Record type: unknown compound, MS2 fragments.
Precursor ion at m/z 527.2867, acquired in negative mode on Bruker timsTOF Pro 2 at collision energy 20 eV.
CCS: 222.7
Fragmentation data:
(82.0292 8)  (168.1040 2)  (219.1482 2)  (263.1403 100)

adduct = [2M-H]-
formula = C14H20N2O3
groups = carboxylic acid, tertiary amine, pyrrolidine
smiles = C1C2CCCCC2N(Cc2cc(C)on2)C1C(=O)O
